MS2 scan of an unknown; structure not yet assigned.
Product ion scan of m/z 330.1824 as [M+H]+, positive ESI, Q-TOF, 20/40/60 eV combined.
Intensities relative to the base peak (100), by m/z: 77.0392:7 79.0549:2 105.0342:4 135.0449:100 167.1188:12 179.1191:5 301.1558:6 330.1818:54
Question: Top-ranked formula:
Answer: C18H23N3O3
Question: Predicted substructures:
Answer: secondary amine, benzene ring, imidazole
Question: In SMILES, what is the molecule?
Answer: Cn1ccnc1C1OCCCC1CNCc1ccc2c(c1)OCO2
Question: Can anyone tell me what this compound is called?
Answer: [(1,3-dioxaindan-5-yl)methyl]({[(2R,3S)-2-(1-methyl-1H-imidazol-2-yl)oxan-3-yl]methyl})amine
